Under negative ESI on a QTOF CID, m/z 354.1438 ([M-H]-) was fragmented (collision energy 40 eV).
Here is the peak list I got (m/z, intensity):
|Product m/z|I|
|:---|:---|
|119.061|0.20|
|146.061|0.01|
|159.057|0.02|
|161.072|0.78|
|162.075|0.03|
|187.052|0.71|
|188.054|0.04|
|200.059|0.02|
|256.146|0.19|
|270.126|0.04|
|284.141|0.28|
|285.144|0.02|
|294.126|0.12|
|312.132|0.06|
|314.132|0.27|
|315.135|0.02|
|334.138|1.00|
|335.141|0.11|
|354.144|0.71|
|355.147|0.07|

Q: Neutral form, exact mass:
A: 355.1508
Q: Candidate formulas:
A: C17H20F3N3O2 (+0.9 ppm), C13H30N3O2PS2 (-1.8 ppm), C16H28Cl2FNO2 (+8.3 ppm); 58 CHNOPSFCl formulas within 10 ppm
Q: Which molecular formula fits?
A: C17H20F3N3O2
Q: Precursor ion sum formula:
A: C17H19F3N3O2-
Q: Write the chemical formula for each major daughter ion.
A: 334.138 C17H18F2N3O2-; 314.132 C17H17FN3O2-; 294.126 C17H16N3O2-; 284.141 C16H18N3O2-; 256.146 C15H18N3O-; 187.052 C10H7N2O2-; 161.072 C9H9N2O-; 119.061 C7H7N2-
Q: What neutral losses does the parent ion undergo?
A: FH (hydrogen fluoride) to 334.138
Q: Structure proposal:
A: O=C1CCc2ccc(NC(=O)C3CCN(CC(F)(F)F)CC3)cc2N1
